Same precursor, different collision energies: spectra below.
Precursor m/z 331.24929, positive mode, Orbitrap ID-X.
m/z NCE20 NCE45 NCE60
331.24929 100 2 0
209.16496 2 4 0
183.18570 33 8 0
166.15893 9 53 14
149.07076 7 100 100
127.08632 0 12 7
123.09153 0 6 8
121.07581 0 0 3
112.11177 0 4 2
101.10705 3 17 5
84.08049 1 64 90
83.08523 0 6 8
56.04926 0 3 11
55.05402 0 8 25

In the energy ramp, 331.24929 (C19H31N4O+) starts as the base peak and 149.07076 (C8H9N2O+) ends as it.
adduct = [M+H]+
formula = C19H30N4O
smiles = Cc1ccc(NC(=O)NCC2CCCN2C2CCCCC2)c(C)n1
